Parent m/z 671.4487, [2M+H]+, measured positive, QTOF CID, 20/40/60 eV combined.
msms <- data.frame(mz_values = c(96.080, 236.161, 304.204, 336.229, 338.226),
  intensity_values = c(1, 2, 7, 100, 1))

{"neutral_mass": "335.2209", "formula": "C18H29N3O3", "smiles": "COC1(C(=O)NC2CC(Cn3ccnc3)CC2O)CCCCCC1"}
